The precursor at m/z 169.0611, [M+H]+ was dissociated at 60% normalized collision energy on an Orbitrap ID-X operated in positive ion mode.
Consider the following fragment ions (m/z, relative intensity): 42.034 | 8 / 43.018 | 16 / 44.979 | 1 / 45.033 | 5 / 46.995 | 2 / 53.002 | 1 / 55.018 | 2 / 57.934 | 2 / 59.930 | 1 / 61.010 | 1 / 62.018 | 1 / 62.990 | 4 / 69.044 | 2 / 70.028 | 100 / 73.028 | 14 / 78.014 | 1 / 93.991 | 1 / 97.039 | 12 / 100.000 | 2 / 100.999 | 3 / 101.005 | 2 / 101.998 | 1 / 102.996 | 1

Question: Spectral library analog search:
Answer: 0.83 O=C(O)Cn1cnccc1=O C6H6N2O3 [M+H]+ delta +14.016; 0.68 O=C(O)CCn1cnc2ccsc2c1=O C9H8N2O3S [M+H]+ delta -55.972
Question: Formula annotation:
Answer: C7H8N2O3
Question: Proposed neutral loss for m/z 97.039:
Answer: C3H4O2
Question: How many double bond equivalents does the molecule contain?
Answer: 5
Question: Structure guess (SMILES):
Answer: C(=O)(O)CCn1cnccc1=O
Question: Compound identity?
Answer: 3-(6-oxo-1,6-dihydropyrimidin-1-yl)propanoic acid
